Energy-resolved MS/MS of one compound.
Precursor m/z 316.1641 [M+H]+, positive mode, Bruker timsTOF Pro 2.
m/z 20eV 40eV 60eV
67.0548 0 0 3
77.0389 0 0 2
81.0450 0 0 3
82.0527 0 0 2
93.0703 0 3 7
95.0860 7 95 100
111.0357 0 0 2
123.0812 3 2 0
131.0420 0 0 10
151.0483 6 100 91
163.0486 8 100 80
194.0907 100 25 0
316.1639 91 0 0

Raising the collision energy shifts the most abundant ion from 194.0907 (C7H11F3N3+) to 95.0860 (C7H11+).
Q: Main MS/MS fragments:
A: 194.0907 C7H11F3N3+; 163.0486 C6H6F3N2+; 151.0483 C5H6F3N2+; 95.0860 C7H11+
Q: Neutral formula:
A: C15H20F3N3O
Q: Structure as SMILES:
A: CN(Cc1nccn1CC(F)(F)F)C(=O)C1CC2CCC1C2
